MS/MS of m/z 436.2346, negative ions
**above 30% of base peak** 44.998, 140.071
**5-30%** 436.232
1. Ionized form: [M+HCOO]-
2. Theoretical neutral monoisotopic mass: 391.2359
3. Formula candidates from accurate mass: C22H33NO5 (+1.3 ppm), C20H35F2NO2S (+1.9 ppm), C23H29N5O (-2.1 ppm), C20H38FNOS2 (-3.8 ppm), C16H34N5O4P (+4.0 ppm); 16 CHNOPSFCl formulas within 5 ppm
4. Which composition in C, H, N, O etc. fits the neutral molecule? C22H33NO5
5. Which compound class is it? Organoheterocyclic compounds > Naphthofurans
6. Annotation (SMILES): CC(=O)NC(C(=O)OC1CCC(C)(C)C2CCC3=C(COC3=O)C12C)C(C)C
7. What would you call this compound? Purpuride
8. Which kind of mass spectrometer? Orbitrap ID-X
9. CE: NCE 15
